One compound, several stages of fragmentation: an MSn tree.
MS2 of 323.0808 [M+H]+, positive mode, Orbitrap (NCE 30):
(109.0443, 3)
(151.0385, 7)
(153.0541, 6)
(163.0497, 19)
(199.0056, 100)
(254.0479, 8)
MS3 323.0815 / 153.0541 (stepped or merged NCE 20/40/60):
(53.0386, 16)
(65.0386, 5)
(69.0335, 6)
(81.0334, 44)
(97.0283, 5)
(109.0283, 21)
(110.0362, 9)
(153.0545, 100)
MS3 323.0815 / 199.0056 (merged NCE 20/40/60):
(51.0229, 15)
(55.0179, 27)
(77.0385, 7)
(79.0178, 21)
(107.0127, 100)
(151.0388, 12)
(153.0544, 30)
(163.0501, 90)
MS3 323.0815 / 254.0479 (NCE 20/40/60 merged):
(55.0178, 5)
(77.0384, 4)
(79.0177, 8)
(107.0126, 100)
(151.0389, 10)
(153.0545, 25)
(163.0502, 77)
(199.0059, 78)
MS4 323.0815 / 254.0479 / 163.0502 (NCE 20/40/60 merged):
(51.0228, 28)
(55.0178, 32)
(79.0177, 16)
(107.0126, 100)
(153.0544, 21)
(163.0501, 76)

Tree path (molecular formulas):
C13H15N4O4S+, minus C5H8N4 gives C8H7O4S+
C13H15N4O4S+, minus C2H3N3 gives C11H12NO4S+
Elemental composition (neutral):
C13H14N4O4S
Structure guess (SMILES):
O=S(=O)(c1ccc2c(c1)OCCO2)N1CC(n2ccnn2)C1
